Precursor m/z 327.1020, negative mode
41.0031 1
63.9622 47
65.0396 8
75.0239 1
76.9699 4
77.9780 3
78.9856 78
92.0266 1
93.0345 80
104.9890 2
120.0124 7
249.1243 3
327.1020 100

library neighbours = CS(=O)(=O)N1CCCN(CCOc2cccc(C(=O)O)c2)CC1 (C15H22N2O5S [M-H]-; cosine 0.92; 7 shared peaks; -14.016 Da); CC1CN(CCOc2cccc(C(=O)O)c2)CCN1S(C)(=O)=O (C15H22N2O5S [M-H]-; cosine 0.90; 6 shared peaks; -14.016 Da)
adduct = [M-H]-
formula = C14H20N2O5S
rdbe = 6
groups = carboxylic acid; tertiary amine; sulfonamide; benzene ring; piperazine
smiles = C1CN(S(C)(=O)=O)CCN1CCOc1cccc(C(=O)O)c1
instrument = Orbitrap ID-X, MSn scans merged into one pseudo-MS2
collision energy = NCE 20/40/45/60 merged
